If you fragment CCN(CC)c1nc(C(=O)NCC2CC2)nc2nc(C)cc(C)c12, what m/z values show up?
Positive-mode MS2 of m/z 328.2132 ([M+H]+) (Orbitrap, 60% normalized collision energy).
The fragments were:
intense	158.0711 [C9H8N3+] / 229.1449 [C13H17N4+]
moderate	55.0541 [C4H7+] / 159.0916 / 173.0822 [C9H9N4+] / 274.1666 [C14H20N5O+] / 160.0869 [C9H10N3+] / 134.0964 / 136.0518 / 176.0819 / 201.1134 [C11H13N4+] / 256.1558 [C14H18N5+]
